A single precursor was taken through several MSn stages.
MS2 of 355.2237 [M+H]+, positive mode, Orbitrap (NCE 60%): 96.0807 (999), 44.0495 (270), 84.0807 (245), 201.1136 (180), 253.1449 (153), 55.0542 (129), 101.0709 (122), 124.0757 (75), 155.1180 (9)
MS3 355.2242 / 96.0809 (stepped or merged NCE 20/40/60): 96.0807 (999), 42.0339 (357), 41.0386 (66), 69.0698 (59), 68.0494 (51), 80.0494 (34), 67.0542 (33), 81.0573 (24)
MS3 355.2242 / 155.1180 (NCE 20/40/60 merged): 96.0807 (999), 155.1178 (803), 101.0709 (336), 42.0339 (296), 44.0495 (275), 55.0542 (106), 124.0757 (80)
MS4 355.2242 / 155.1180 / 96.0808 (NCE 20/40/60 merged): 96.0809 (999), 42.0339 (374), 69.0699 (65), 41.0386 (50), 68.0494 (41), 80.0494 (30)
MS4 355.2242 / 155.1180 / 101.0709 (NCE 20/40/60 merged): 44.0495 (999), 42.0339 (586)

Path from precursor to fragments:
C19H27N6O+, minus C13H17N5O gives C6H10N+
C19H27N6O+, minus C11H12N4 gives C8H15N2O+, minus C2H5NO gives C6H10N+
C19H27N6O+, minus C11H12N4 gives C8H15N2O+, minus C4H6 gives C4H9N2O+
formula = C19H26N6O
smiles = N1(CC(=O)NC)CCC(Nc2cc(CC)nc(-c3ccncc3)n2)CC1
